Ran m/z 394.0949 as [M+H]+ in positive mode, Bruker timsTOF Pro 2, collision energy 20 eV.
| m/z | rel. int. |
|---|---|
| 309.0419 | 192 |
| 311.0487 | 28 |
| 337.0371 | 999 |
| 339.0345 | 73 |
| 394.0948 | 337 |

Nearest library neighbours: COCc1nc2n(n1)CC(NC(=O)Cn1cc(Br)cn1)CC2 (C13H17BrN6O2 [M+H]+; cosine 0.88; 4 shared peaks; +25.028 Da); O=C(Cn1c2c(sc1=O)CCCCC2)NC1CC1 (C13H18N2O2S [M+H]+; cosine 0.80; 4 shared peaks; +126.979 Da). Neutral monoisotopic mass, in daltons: 393.0871. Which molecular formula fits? C17H14F3N5OS. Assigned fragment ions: 337.0371 C14H8F3N4OS+, 309.0419 C13H8F3N4S+. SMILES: C(=C)CNC(=O)CSc1nc(C(F)(F)F)nc2c1cnn2-c1ccccc1.
